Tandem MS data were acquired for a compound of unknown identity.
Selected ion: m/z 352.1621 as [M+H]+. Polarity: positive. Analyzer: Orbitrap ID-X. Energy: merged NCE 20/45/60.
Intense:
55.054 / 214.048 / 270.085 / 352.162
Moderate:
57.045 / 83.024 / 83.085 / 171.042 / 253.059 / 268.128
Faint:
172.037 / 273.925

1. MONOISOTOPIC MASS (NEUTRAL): 351.1558
2. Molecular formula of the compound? C18H20F3N3O
3. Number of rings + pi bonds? 9
4. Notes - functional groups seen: methoxy; benzene ring; pyrimidine; trifluoromethyl
5. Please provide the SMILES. COc1cc(-c2ccc(C(F)(F)F)cc2)nc(NC2CCCCC2)n1
